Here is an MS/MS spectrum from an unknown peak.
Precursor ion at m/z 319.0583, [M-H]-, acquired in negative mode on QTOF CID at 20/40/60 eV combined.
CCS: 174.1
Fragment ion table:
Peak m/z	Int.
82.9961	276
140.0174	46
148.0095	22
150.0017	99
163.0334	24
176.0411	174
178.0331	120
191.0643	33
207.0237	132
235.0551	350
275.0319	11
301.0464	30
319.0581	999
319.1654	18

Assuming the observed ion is [M-H]-, M is 319.0583 + 1.0073 = 320.0656 Da.
Accurate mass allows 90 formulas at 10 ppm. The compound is C15H16N2O2S2 (+0.8 ppm, 9 rings plus double bonds).
Product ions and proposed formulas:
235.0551 C11H11N2O2S-, loss of C4H4S
207.0237 C9H7N2O2S-, loss of C6H8S
191.0643 C10H11N2S-, loss of C5H4O2S
178.0331 C9H8NOS-, loss of C6H7NOS
176.0411 C9H8N2S-, loss of C6H7O2S
150.0017 C7H4NOS-, loss of C8H11NOS
140.0174 C6H6NOS-, loss of C9H9NOS
82.9961 C4H3S-, loss of C11H12N2O2S
Structural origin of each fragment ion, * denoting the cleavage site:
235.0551 *C(=O)Nc1sc2c(c1C(=O)NC)CCCC2
82.9961 *c1cccs1
ID: CNC(=O)c1c(NC(=O)c2cccs2)sc2c1CCCC2  FORMULA: C15H16N2O2S2
